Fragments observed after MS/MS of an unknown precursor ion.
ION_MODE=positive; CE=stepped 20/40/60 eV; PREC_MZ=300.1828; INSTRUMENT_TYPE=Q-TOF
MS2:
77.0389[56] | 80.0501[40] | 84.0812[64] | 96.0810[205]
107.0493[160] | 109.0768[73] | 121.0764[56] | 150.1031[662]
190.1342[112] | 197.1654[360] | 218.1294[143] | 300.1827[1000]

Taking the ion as [M+H]+, the neutral mass is 300.1828 - 1.0073 = 299.1755 Da.
Considering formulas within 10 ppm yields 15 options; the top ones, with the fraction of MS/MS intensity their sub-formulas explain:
C13H22FN5O2 -0.8 ppm, 89%
C14H26N3O2P -2.5 ppm, 93%
C16H21N5O +3.1 ppm, 96%
C15H26ClN3O -3.1 ppm, 83%
C13H25N5OS -8.2 ppm, 89%
Final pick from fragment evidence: C16H21N5O, at +3.1 ppm, RDBE 9.
Fragments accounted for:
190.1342 C11H16N3+, loss of C5H6N2O
150.1031 C8H12N3+, loss of C8H10N2O
121.0764 C7H9N2+, loss of C9H13N3O
109.0768 C6H9N2+, loss of C10H13N3O
Substructure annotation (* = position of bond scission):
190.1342 *C1CCN(c2nc(C)nc(C)c2C)C1
121.0764 *c1nc(C)nc(C)c1C
Our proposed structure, n1c(C)nc(N2CCC(c3nc(C4CC4)no3)C2)c(C)c1C, matches the formula C16H21N5O.
